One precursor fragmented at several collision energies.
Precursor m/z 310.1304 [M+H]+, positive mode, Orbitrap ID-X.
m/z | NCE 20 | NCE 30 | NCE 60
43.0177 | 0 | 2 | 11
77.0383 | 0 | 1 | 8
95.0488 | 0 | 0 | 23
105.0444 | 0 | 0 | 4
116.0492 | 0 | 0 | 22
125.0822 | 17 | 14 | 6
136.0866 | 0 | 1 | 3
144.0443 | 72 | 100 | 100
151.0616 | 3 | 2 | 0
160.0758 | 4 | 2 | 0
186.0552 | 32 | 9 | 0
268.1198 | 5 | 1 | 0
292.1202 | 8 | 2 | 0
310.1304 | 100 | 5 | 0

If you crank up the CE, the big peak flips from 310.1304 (C16H16N5O2+) to 144.0443 (C9H6NO+).
{"fragments": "186.0552 C11H8NO2+; 144.0443 C9H6NO+; 125.0822 C5H9N4+; 116.0492 C8H6N+", "formula": "C16H15N5O2", "smiles": "Cc1onc(-c2ccccc2)c1C(=O)Nc1nncn1C1CC1"}
